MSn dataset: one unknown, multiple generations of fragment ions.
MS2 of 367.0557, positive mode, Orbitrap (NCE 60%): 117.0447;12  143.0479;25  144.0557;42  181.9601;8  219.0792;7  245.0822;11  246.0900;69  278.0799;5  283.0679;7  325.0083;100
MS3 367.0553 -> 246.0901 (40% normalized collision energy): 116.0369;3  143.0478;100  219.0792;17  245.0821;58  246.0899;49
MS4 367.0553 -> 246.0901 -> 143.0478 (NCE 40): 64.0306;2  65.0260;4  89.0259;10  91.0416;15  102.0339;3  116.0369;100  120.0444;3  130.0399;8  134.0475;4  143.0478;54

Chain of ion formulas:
C18H16BrN4+ -(C3H6Br)-> C15H10N4+
Q: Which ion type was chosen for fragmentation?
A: [M+H]+
Q: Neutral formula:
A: C18H15BrN4
Q: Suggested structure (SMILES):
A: CCCn1c(-c2ccc(Br)cc2)nc2nc3ccccc3nc21
